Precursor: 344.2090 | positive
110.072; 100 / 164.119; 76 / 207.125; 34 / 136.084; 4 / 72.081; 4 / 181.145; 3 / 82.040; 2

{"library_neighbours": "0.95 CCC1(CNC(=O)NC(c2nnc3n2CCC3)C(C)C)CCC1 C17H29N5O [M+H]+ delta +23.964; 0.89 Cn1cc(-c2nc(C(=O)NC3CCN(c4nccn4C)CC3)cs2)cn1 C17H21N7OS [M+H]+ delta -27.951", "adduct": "[M+H]+", "candidate_formulas": "C13H28F3N5S (-0.1 ppm), C18H25N5O2 (+2.6 ppm), C15H31F2NO3S (+7.1 ppm); 28 CHNOPSFCl formulas within 10 ppm", "formula": "C18H25N5O2", "smiles": "CC(C)C(NC(=O)NCCOc1ccccc1)c1nnc2n1CCC2", "name": "3-(2-methyl-1-{5H,6H,7H-pyrrolo[2,1-c][1,2,4]triazol-3-yl}propyl)-1-(2-phenoxyethyl)urea", "instrument": "Bruker timsTOF Pro 2", "collision_energy": "40 eV", "ccs": "178.3"}
